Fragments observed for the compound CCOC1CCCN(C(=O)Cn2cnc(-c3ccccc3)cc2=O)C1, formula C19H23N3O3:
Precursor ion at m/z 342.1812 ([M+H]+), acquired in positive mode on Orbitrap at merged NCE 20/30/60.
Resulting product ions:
342.1804 40
213.0659 100
203.0812 12
185.0711 6
146.0601 7
142.1225 3
130.1224 39
103.0541 6
98.0963 10
96.0806 5
91.0541 3
84.0806 15
82.0650 19
81.0698 3
79.0544 3
70.0650 4
55.0177 36
44.0495 3
